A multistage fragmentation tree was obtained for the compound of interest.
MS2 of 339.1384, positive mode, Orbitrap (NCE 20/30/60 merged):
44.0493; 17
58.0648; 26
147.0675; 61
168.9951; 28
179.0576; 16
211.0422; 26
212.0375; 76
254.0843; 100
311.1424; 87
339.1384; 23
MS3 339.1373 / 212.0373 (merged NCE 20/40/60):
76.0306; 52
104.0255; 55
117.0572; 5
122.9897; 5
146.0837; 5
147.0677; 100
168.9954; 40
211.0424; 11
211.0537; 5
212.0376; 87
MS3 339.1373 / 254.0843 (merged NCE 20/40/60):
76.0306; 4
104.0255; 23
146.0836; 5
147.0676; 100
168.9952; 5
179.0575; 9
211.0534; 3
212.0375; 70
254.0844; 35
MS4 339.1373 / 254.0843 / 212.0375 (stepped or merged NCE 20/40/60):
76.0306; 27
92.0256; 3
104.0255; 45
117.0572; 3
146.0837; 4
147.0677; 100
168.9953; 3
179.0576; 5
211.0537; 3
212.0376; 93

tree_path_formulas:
C16H23N2O4S+, minus C7H13NO gives C9H10NO3S+
C16H23N2O4S+, minus C4H7NO gives C12H16NO3S+, minus C3H6 gives C9H10NO3S+
{"adduct": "[M+H]+", "formula": "C16H22N2O4S", "smiles": "CC1(C)C(=O)NCCN1C(=O)c1cccc(S(=O)(=O)C(C)C)c1"}
